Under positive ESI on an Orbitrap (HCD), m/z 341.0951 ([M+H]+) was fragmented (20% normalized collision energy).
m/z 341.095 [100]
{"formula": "C18H16N2O3S", "precursor_ion": "C18H17N2O3S+"}
